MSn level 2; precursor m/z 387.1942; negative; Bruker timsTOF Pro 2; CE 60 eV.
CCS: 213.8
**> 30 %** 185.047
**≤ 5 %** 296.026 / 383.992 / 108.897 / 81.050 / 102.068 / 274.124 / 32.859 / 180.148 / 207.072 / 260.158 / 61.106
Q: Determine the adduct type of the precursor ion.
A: [M-H]-
Q: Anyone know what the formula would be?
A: C22H24N6O
Q: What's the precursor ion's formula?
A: C22H23N6O-
Q: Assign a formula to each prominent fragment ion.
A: 185.047 C9H5N4O-
Q: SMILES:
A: O=C(Nc1ccc(-n2cccn2)nc1)N1CC2CN(Cc3ccccc3)CC2C1
